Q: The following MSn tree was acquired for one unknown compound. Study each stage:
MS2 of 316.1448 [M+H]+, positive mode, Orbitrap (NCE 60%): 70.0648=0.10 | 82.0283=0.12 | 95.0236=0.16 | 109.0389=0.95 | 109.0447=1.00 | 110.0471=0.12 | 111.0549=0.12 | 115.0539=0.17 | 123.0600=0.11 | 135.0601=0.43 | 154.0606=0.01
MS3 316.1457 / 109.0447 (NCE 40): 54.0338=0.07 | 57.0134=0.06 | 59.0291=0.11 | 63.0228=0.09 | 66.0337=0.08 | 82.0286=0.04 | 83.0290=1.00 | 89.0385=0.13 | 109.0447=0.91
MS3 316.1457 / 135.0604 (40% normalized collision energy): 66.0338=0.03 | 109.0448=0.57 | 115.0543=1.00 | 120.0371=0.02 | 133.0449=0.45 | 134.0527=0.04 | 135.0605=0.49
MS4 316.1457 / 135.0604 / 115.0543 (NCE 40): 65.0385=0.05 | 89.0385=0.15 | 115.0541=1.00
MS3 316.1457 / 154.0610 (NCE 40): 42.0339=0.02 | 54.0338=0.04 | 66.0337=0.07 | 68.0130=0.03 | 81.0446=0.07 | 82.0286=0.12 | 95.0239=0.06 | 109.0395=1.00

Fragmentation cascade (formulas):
C17H19FN3O2+, minus C10H13N3O2 gives C7H6F+
C17H19FN3O2+, minus C8H11N3O2 gives C9H8F+, minus FH gives C9H7+
C17H19FN3O2+, minus C11H11F gives C6H8N3O2+
1. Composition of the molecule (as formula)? C17H18FN3O2
2. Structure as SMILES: COc1nccc(C(=O)N2CCCC2Cc2cccc(F)c2)n1
